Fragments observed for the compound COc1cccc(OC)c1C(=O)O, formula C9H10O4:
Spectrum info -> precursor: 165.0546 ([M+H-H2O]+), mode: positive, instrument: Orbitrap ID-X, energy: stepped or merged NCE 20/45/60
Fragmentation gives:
strong (>30%): 165.055 [C9H9O3+] 107.013 [C6H3O2+] 122.036 [C7H6O2+]
medium (5-30%): 95.049 [C6H7O+] 150.031 [C8H6O3+]
